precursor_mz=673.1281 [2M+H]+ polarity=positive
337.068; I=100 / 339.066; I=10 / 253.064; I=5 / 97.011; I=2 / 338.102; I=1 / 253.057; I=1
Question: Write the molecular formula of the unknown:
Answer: C15H16N2O3S2
Question: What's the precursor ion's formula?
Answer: C30H33N4O6S4+
Question: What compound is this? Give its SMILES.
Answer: CN(Cc1ccsc1)S(=O)(=O)c1ccc2c(c1)C(=O)NCC2
Question: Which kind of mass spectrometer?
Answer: Bruker timsTOF Pro 2
Question: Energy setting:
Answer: 20 eV
Question: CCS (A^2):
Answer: 239.6
